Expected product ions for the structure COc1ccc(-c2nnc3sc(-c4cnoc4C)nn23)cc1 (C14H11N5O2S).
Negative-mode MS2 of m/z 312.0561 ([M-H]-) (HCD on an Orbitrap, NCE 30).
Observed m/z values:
mz: [107.025,312.056,270.045,57.975,65.014,297.033,205.031,243.034]
intensity: [999,172,127,68,55,33,33,22]
assignment: [null,"C14H10N5O2S-","C12H8N5OS-",null,null,"C13H7N5O2S-",null,null]
